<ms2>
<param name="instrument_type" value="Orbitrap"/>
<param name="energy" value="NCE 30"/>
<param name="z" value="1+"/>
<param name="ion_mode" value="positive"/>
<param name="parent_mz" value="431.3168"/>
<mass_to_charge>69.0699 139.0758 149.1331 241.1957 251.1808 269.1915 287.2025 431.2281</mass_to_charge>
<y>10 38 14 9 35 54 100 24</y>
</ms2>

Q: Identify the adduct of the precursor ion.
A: [M+H]+
Q: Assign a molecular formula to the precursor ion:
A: C27H43O4+
Q: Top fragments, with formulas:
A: 287.2025 C19H27O2+, 269.1915 C19H25O+, 251.1808 C19H23+, 241.1957 C18H25+, 149.1331 C11H17+, 139.0758 C8H11O2+, 69.0699 C5H9+
Q: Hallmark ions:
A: 69.0699 = prenyl cation
Q: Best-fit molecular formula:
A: C27H42O4
Q: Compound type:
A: Lipids and lipid-like molecules / Prenol lipids
Q: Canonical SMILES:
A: O1C2CC3C4CC=C5CC(O)CC(O)C5(C)C4CCC3(C)C2C(C)C12CCC(C)CO2
Q: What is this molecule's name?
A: (25RS)-Ruscogenin
Q: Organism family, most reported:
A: Asparagaceae
